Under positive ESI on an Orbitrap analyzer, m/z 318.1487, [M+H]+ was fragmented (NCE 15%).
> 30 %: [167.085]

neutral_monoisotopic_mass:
317.1416
Which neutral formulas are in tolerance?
C21H19NO2 (-0.5 ppm), C13H21ClFN5O (-1.4 ppm), C11H25FNO6P (+3.4 ppm), C16H22F3NS (-3.4 ppm), C18H20FNO3 (-4.1 ppm); 22 CHNOPSFCl formulas within 5 ppm
Which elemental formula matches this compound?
C21H19NO2
Assign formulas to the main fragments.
167.085 C13H11+
Structural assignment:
O=C(O)c1ccc(CNCc2ccc(-c3ccccc3)cc2)cc1
